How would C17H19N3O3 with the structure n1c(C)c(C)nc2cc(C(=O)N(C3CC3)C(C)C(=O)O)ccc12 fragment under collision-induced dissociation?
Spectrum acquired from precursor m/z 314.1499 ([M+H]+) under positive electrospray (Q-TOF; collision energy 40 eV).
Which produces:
strong (>30%): 158.084 185.072 157.077
medium (5-30%): 203.082 201.103 197.108 171.092 242.129 172.099 199.123
weak (<5%): 187.087 184.089
